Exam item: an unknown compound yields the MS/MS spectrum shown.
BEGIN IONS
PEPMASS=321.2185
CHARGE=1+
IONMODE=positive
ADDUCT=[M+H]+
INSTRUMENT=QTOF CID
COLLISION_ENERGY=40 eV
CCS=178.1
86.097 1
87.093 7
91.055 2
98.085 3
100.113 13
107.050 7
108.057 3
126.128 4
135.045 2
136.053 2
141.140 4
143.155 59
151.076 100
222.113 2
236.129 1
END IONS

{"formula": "C18H28N2O3", "smiles": "COc1ccc(CC(=O)N2CCN(C)CC2C(C)C)cc1OC"}
